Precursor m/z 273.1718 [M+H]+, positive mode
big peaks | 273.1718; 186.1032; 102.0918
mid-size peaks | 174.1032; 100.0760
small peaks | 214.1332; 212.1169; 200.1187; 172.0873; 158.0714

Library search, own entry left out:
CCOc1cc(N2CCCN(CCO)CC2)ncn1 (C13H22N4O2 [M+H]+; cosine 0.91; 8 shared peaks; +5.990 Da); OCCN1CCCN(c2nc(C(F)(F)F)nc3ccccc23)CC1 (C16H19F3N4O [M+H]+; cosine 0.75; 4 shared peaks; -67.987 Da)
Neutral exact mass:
272.1637
Identify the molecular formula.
C15H20N4O
Label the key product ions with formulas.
214.1332 C13H16N3+; 186.1032 C11H12N3+; 174.1032 C10H12N3+; 102.0918 C5H12NO+; 100.0760 C5H10NO+
What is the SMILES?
OCCN1CCCN(c2cnc3ccccc3n2)CC1
Which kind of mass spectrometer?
Bruker timsTOF Pro 2
Energy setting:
20 eV
CCS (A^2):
161.0
